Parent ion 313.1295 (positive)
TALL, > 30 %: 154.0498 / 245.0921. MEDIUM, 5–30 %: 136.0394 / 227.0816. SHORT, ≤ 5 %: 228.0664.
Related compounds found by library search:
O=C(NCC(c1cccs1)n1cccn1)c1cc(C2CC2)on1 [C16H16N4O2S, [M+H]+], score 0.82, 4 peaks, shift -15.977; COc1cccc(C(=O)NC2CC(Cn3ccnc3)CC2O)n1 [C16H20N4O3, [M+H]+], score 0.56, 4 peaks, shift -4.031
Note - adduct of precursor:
[M+H]+
Proposed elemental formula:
C16H16N4O3
Major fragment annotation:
245.0921 C13H13N2O3+; 227.0816 C13H11N2O2+; 136.0394 C7H6NO2+
Present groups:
amide; pyridine; furan; pyrazole
Annotation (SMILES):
Cn1cccc(C(=O)NCC(c2ccco2)n2cccn2)c1=O
Instrument:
Orbitrap ID-X
Energy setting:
NCE 20
